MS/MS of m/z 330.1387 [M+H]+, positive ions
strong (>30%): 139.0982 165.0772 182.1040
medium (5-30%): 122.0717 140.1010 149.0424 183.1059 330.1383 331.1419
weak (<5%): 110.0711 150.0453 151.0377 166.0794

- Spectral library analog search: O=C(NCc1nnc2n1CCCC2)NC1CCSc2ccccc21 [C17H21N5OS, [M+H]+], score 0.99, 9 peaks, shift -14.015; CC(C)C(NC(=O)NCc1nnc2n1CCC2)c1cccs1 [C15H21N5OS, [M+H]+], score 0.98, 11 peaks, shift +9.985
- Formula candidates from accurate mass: C10H18F3N5O4 (+1.0 ppm), C16H19N5OS (+1.2 ppm), C14H26Cl2FNO2 (-3.2 ppm), C9H24N5O4PS (+8.4 ppm); 46 CHNOPSFCl formulas within 10 ppm
- Give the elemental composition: C16H19N5OS
- MS2 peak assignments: 182.1040 C7H12N5O+; 165.0772 C7H9N4O+; 149.0424 C9H9S+; 139.0982 C6H11N4+; 122.0717 C6H8N3+
- What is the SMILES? O=C(NCc1nnc2n1CCC2)NC1CCSc2ccccc21
- Instrument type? Bruker timsTOF Pro 2
- Which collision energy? 20 eV
- Collision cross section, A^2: 179.2
